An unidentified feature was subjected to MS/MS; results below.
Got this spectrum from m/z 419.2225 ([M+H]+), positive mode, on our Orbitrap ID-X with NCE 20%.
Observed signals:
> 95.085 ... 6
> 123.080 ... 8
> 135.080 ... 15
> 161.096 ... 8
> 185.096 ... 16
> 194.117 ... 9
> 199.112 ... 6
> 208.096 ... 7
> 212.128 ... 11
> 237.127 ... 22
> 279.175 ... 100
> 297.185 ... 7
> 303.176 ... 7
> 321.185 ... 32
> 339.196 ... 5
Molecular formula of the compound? C24H31FO5
SMILES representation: CC(=O)OC1(C(C)=O)CCC2C3CC(C)C4=CC(=O)C=CC4(C)C3(F)C(O)CC21C
Proposed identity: Fluorometholone acetate
